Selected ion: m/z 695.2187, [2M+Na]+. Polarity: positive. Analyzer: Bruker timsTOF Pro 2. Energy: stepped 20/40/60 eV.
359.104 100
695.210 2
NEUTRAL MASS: 336.1144
FORMULA: C16H20N2O4S
